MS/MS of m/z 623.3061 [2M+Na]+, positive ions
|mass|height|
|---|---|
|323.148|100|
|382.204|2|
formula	C16H20N4O2
precursor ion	C32H40N8NaO4+
instrument	Bruker timsTOF Pro 2
collision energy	40 eV
ccs	252.6
